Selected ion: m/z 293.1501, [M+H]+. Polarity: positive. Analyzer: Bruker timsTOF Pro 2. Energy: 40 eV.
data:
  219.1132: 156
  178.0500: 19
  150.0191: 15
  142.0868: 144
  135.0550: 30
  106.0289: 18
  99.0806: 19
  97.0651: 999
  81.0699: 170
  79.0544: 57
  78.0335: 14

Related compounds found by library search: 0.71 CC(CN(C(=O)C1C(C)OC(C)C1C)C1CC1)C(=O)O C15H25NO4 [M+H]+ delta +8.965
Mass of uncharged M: 292.1423
Formula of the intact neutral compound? C15H20N2O4
Fragment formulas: 219.1132 C12H15N2O2+; 142.0868 C7H12NO2+; 97.0651 C6H9O+; 81.0699 C6H9+; 79.0544 C6H7+
Predicted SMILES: CCOC(=O)c1ccc(C(=O)NCC2CCCOC2)nc1
